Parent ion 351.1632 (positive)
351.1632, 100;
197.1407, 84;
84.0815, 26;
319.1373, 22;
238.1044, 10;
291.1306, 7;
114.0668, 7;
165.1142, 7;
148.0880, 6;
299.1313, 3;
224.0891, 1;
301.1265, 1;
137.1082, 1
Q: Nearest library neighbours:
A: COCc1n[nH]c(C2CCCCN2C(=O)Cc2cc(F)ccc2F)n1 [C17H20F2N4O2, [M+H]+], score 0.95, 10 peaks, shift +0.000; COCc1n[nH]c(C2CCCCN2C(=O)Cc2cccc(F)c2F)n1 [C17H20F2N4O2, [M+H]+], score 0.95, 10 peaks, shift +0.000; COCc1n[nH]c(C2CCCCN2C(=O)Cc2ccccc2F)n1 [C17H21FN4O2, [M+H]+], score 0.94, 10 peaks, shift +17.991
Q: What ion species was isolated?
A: [M+H]+
Q: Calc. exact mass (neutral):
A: 350.1554
Q: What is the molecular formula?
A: C17H20F2N4O2
Q: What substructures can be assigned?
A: amide, methoxy, benzene ring, piperidine, aryl fluoride
Q: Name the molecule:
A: 2-(2,6-difluorophenyl)-1-{2-[3-(methoxymethyl)-1H-1,2,4-triazol-5-yl]piperidin-1-yl}ethan-1-one
Q: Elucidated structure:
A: C1CCN(C(=O)Cc2c(F)cccc2F)C(c2nc(COC)n[nH]2)C1
Q: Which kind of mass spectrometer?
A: Bruker timsTOF Pro 2
Q: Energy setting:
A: 20 eV
Q: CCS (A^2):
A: 178.3
